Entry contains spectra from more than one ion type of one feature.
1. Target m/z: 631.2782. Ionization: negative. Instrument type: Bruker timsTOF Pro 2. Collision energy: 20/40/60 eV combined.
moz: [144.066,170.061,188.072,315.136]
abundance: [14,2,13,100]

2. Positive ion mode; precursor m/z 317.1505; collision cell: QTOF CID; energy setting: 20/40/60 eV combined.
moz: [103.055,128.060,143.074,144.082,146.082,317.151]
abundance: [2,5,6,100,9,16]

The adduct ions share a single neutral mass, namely 316.1427 from 631.2782 as [2M-H]-; 316.1432 from 317.1505 as [M+H]+.
Q: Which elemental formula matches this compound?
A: C17H20N2O4
Q: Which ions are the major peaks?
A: from the [M+H]+ precursor, 146.082 C6H12NO3+; 144.082 C10H10N+; 143.074 C10H9N+
Q: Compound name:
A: 2-{4-[2-(1-methyl-1H-indol-3-yl)acetyl]morpholin-2-yl}acetic acid
Q: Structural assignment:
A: Cn1cc(CC(=O)N2CCOC(CC(=O)O)C2)c2ccccc21
